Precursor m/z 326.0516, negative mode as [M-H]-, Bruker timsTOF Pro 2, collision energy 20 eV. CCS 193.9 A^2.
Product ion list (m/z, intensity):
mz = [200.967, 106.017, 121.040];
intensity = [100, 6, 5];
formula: C13H18BrN3O2
smiles: CC(NC(=O)Nc1cc(=O)n(C)cc1Br)C1CCC1
